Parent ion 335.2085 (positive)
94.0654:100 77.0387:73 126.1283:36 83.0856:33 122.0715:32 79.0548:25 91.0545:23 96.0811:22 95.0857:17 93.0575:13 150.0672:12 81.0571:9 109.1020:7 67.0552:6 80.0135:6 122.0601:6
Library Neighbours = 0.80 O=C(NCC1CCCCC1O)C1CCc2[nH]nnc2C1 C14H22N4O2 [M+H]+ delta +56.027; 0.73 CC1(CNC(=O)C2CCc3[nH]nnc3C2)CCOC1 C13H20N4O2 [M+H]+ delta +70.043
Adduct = [M+H]+
Formula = C17H26N4O3
Fragments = 126.1283 C8H16N+; 122.0715 C6H8N3+; 96.0811 C6H10N+; 95.0857 C7H11+; 94.0654 C6H8N+; 93.0575 C6H7N+; 83.0856 C6H11+; 79.0548 C6H7+
Smiles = COC(=O)C(CC1CCCCC1)NC(=O)C1CCc2[nH]nnc2C1
Name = methyl 3-cyclohexyl-2-[(4,5,6,7-tetrahydro-1H-1,2,3-benzotriazol-5-yl)formamido]propanoate
Instrument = Bruker timsTOF Pro 2
Collision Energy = 60 eV
Ccs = 189.0
